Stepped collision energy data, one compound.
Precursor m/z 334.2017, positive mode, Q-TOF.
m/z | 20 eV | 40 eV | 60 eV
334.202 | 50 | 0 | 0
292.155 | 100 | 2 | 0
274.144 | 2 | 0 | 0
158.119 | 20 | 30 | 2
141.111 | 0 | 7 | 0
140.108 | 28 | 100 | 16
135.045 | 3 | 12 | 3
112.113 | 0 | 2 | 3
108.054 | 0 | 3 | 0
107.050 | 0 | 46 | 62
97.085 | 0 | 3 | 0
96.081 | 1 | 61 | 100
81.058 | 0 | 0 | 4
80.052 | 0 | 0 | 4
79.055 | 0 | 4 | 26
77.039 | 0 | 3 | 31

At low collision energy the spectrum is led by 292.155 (C16H22NO4+); at high energy, 96.081 (C6H10N+) takes over.
adduct	[M+H]+
fragments	292.155 C16H22NO4+; 158.119 C8H16NO2+; 140.108 C8H14NO+; 135.045 C8H7O2+; 107.050 C7H7O+; 96.081 C6H10N+; 79.055 C6H7+; 77.039 C6H5+
formula	C19H27NO4
name	3-(1-{2-[2-(propan-2-yloxy)phenyl]acetyl}piperidin-3-yl)propanoic acid
smiles	C1CCC(CCC(=O)O)CN1C(=O)Cc1ccccc1OC(C)C
